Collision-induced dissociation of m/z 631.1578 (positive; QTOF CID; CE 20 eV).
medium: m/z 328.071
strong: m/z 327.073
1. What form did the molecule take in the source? [2M+Na]+
2. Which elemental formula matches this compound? C13H12F4N2O2
